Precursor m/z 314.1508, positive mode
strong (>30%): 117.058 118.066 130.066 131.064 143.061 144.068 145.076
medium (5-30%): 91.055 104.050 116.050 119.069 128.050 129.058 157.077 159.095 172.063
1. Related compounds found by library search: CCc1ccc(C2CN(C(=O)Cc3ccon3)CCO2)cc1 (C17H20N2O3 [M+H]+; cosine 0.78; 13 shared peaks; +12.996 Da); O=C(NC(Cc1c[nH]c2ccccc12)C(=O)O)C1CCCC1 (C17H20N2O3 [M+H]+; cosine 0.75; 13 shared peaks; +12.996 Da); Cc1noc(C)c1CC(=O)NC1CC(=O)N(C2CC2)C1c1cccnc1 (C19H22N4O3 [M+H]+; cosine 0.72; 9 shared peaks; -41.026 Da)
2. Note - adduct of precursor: [M+H]+
3. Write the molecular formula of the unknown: C17H19N3O3
4. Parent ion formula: C17H20N3O3+
5. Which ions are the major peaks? 143.061 C9H7N2+; 118.066 C8H8N+; 117.058 C8H7N+
6. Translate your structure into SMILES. CCCn1ccc2cc(NC(=O)COc3cc(C)on3)ccc21
7. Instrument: Bruker timsTOF Pro 2
8. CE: 60 eV
9. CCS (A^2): 179.9
